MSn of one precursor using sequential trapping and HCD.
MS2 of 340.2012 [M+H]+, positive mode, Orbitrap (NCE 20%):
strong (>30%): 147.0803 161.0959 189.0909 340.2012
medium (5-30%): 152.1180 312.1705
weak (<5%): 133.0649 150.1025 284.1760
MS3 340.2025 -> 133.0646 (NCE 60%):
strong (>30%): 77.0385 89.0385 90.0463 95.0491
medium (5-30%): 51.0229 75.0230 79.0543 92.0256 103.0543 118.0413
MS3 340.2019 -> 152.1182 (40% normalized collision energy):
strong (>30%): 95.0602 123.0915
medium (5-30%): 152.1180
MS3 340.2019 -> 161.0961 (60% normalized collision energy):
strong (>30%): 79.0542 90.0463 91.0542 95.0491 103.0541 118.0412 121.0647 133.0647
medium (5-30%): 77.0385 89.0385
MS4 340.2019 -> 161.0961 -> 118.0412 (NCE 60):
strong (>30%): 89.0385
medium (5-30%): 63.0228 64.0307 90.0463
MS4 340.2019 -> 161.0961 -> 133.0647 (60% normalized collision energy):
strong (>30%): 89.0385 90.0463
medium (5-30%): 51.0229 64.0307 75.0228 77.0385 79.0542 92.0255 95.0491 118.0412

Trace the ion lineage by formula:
C20H26N3O2+ -(C11H17N3O)-> C9H9O+
C20H26N3O2+ -(C12H12O2)-> C8H14N3+
C20H26N3O2+ -(C9H13N3O)-> C11H13O+ -(C3H7)-> C8H6O+
C20H26N3O2+ -(C9H13N3O)-> C11H13O+ -(C2H4)-> C9H9O+
{"formula": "C20H25N3O2", "smiles": "COc1ccc(C2(C(=O)N3CCC(c4cnn(C)c4)C3)CCC2)cc1"}
